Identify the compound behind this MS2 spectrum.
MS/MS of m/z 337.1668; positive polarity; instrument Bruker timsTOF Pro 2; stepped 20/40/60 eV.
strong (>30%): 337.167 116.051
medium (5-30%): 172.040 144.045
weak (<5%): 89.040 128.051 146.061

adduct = [M+H]+
formula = C19H20N4O2
smiles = Cn1nccc1C1CCN(C(=O)c2cc(O)nc3ccccc23)CC1
